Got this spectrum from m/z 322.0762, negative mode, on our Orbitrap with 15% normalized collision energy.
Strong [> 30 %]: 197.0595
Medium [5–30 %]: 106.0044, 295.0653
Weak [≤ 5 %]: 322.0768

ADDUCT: [M-H]-
CANDIDATE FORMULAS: C13H11F2N5O3 (+1.5 ppm), C11H13F4N5S (+2.2 ppm), C16H19ClNO2P (-2.2 ppm), C18H14ClN3O (+2.9 ppm), C12H16ClF2N3O3 (-4.2 ppm); 29 CHNOPSFCl formulas within 5 ppm
FORMULA: C18H14ClN3O
FRAGMENTS: 295.0653 C17H12ClN2O-, 197.0595 C11H7N3O-, 106.0044 C4N3O-
SMILES: c1(C#N)nc(Cc2ccccc2)oc1NCc1ccccc1Cl
